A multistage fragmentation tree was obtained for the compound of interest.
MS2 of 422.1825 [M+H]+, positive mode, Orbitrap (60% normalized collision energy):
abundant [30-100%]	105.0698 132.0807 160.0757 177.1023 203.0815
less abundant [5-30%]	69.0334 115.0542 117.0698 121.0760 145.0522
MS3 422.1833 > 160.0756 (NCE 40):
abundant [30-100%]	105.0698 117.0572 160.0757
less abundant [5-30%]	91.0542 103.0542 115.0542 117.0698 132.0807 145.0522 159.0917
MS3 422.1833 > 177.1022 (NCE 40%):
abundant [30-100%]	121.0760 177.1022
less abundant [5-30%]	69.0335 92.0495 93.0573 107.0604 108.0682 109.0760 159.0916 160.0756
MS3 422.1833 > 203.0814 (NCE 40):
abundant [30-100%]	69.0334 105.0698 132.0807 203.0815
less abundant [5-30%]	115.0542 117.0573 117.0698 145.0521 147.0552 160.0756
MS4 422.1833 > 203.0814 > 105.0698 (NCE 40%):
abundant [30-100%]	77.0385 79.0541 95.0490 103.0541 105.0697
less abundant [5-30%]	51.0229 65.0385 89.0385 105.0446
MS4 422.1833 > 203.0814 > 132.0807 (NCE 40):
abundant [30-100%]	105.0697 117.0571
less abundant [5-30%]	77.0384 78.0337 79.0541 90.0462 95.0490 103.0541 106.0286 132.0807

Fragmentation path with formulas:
C22H24N5O4+ -(C12H14N4O3)-> C10H10NO+
C22H24N5O4+ -(C12H11N3O3)-> C10H13N2O+
C22H24N5O4+ -(C11H13N3O2)-> C11H11N2O2+ -(C3H2N2O2)-> C8H9+
C22H24N5O4+ -(C11H13N3O2)-> C11H11N2O2+ -(C2HNO2)-> C9H10N+
Q: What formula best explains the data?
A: C22H23N5O4
Q: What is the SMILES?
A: CC1(c2ccc(CNC(=O)Nc3ccc(N4CCCC4=O)cc3)cc2)NC(=O)NC1=O
